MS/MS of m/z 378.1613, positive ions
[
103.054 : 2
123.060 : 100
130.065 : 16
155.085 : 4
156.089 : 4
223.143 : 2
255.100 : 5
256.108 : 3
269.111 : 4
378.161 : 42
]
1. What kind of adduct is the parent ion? [M+H]+
2. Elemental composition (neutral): C22H20FN3O2
3. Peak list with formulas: 255.100 C14H13N3O2+; 130.065 C9H8N+; 123.060 C8H8F+
4. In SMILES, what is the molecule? c1cc(CCNC2=C(c3c(C)[nH]c4ccccc34)C(=O)N(C)C2=O)ccc1F
5. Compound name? IM-12
6. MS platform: Orbitrap ID-X
7. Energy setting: 20% (normalized)
